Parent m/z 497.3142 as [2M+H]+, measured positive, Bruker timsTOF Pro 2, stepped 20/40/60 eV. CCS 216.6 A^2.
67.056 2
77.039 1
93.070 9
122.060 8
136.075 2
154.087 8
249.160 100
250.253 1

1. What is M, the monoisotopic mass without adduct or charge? 248.1525
2. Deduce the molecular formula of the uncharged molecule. C14H20N2O2
3. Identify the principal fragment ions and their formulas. 249.160 C14H21N2O2+; 154.087 C8H12NO2+; 122.060 C7H8NO+; 93.070 C7H9+
4. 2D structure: c1(C(=O)N2C3CCC2CC(O)C3)ccc(C)n1C
5. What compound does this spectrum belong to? 8-(1,5-dimethyl-1H-pyrrole-2-carbonyl)-8-azabicyclo[3.2.1]octan-3-ol
